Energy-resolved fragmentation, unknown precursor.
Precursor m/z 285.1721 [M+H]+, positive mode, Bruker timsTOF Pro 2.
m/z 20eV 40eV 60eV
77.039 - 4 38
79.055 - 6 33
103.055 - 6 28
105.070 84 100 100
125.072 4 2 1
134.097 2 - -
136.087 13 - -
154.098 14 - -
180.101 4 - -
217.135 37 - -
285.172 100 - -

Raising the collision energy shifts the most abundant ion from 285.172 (C16H21N4O+) to 105.070 (C8H9+).
Main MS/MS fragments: 217.135 C13H17N2O+; 136.087 C7H10N3+; 105.070 C8H9+; 103.055 C8H7+; 79.055 C6H7+; 77.039 C6H5+
Give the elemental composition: C16H20N4O
SMILES: Cc1ccc(CNC(=O)CN2CC(n3cccn3)C2)cc1
Compound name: N-[(4-methylphenyl)methyl]-2-[3-(1H-pyrazol-1-yl)azetidin-1-yl]acetamide
